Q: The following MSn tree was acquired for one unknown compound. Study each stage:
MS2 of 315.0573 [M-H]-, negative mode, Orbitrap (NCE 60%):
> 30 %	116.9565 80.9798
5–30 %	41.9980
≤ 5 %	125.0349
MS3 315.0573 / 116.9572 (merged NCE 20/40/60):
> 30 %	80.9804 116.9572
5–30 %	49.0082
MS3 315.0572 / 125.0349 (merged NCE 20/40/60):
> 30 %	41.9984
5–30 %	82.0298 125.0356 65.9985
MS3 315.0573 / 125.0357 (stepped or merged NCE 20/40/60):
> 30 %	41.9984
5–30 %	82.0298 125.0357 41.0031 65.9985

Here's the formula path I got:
C13H16ClN2O3S-, minus C9H14N2O3 gives C4H2ClS-
{"formula": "C13H17ClN2O3S", "smiles": "COC(=O)N1CCC(CNC(=O)c2ccc(Cl)s2)CC1"}
